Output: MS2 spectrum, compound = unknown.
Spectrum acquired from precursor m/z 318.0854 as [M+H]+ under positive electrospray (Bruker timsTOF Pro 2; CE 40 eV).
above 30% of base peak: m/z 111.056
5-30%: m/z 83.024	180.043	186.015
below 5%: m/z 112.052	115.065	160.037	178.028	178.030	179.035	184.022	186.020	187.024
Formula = C13H11F4N3O2
Smiles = CN(CCC#N)C(=O)C(=O)Nc1cc(C(F)(F)F)ccc1F
Name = N-(2-cyanoethyl)-N'-[2-fluoro-5-(trifluoromethyl)phenyl]-N-methylethanediamide
